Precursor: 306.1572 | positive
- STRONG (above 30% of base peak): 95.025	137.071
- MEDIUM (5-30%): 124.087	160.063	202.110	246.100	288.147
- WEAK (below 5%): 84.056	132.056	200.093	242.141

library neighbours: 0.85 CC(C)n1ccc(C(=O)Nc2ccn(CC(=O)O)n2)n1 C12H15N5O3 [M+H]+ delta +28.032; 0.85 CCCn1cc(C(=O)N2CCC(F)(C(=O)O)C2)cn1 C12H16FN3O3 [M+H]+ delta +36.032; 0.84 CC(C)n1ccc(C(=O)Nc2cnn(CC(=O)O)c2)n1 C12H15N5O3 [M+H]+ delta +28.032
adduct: [M+H]+
neutral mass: 305.1488
formula: C14H19N5O3
smiles: CC(C)n1ccc(C(=O)Nc2ccn(C(C)(C)C(=O)O)n2)n1
instrument: Bruker timsTOF Pro 2
collision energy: 40 eV
ccs: 175.4
